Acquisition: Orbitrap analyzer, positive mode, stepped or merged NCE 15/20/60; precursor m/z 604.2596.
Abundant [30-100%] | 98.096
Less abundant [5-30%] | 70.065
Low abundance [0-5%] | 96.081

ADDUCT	[M+H]+
CANDIDATE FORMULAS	C32H35ClFN7O2 (-0.3 ppm), C27H40F2N3O8P (+0.4 ppm), C31H39ClF5NO3 (-2.6 ppm), C27H45Cl2F2NO7 (-3.0 ppm), C25H45F3N3O4PS2 (-3.0 ppm); 278 CHNOPSFCl formulas within 5 ppm
FORMULA	C32H35ClFN7O2
PRECURSOR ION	C32H36ClFN7O2+
FRAGMENTS	98.096 C6H12N+, 70.065 C4H8N+
RDBE	18
SMILES	C=C(F)C(=O)N1CCN(c2nc(OCC3CCCN3C)nc3c2CCN(c2cccc4cccc(Cl)c24)C3)CC1CC#N
